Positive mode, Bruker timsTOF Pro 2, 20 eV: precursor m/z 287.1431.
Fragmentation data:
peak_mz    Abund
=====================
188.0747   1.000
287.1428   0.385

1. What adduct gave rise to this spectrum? [M+H]+
2. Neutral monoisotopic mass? 286.1351
3. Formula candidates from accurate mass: C13H19F5O (+0.8 ppm), C11H16F2N6O (+1.6 ppm), C13H22N2O3S (+2.5 ppm), C12H25Cl2FN2 (-7.2 ppm); 26 CHNOPSFCl formulas within 10 ppm
4. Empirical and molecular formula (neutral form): C13H22N2O3S
5. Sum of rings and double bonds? 4
6. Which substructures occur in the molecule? amide; sulfone; tertiary amine; pyrrolidine
7. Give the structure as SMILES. C=CCN(CC(=O)N1CCCC1)C1CCS(=O)(=O)C1
